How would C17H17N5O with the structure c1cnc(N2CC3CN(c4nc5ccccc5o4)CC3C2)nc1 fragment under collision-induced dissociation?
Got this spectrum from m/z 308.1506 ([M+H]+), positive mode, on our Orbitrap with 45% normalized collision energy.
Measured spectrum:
44.0493 931
108.0552 253
120.0439 999
122.0708 793
146.0708 913
147.0549 247
158.0712 81
160.0864 270
161.0708 94
174.1022 177
308.1506 615
